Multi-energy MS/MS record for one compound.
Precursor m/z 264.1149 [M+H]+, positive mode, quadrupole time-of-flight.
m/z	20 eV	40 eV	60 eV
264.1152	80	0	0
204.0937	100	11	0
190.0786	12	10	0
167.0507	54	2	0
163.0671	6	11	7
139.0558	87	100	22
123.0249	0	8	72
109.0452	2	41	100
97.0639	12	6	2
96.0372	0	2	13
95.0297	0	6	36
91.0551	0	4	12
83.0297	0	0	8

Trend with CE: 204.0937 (C11H11FN3+) dominant early, 109.0452 (C7H6F+) dominant late.
1. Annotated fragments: 204.0937 C11H11FN3+, 190.0786 C10H9FN3+, 167.0507 C9H8FO2+, 139.0558 C8H8FO+, 123.0249 C7H4FO+, 109.0452 C7H6F+, 96.0372 C6H5F+, 95.0297 C6H4F+
2. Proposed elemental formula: C13H14FN3O2
3. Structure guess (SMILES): COC(=O)C(Nc1cnn(C)c1)c1ccc(F)cc1
